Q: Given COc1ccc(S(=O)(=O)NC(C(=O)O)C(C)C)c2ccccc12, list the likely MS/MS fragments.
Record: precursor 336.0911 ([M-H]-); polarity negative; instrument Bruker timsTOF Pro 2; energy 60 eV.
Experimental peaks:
peak 114.0482 / 6 = C9H6-
peak 142.0423 / 100 = C10H6O-
peak 157.0629 / 10
